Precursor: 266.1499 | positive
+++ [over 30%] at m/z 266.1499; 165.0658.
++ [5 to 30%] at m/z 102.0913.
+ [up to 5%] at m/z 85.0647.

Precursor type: [M+H]+. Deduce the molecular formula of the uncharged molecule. C13H19N3O3. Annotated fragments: 165.0658 C8H9N2O2+; 102.0913 C5H12NO+; 85.0647 C5H9O+. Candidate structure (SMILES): COc1ccc(NC(=O)NCC2CCCO2)c(C)n1. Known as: 1-(6-methoxy-2-methylpyridin-3-yl)-3-[(oxolan-2-yl)methyl]urea. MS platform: Orbitrap ID-X. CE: 20% (normalized).
